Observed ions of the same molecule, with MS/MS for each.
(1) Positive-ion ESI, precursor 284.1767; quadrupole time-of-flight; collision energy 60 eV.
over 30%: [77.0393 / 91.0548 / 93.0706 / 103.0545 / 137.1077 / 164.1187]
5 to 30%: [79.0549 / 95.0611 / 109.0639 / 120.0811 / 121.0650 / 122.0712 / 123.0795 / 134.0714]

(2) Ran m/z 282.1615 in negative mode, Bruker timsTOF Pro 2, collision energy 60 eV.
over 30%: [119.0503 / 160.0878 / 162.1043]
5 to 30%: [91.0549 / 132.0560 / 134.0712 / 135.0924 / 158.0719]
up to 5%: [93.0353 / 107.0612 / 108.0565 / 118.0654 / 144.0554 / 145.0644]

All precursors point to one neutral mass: 283.1694 from 284.1767 as [M+H]+; 283.1688 from 282.1615 as [M-H]-.
Formula: C17H21N3O
Fragments: from the [M+H]+ precursor, 164.1187 C9H14N3+; 103.0545 C8H7+; 93.0706 C7H9+; 91.0548 C7H7+; 77.0393 C6H5+
Name: 3-[(1S)-1-({5H,6H,7H,8H,9H-cyclohepta[d]pyrimidin-4-yl}amino)ethyl]phenol
Smiles: c12c(ncnc1NC(C)c1cccc(O)c1)CCCCC2
